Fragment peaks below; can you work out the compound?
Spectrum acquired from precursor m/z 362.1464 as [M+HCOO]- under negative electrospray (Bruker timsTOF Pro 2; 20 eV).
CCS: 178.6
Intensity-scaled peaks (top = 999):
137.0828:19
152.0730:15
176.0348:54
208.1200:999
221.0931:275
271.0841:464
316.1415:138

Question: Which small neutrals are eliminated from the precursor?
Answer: CH2O2 (formic acid from the adduct) to 316.1415
Question: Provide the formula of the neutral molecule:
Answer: C15H19N5O3
Question: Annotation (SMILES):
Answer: Cc1nnc2n1CC(C(=O)N(C)C)N(C(=O)Cc1ccoc1)C2
